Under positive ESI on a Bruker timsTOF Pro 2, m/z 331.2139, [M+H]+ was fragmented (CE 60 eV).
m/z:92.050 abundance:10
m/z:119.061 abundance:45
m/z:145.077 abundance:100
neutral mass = 330.2056
formula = C18H26N4O2
fragments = 145.077 C9H9N2+, 119.061 C7H7N2+, 92.050 C6H6N+
name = 2,2,6,6-tetramethyl-N-({7-methylimidazo[1,2-a]pyridin-2-yl}methyl)morpholine-4-carboxamide
smiles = Cc1ccn2cc(CNC(=O)N3CC(C)(C)OC(C)(C)C3)nc2c1
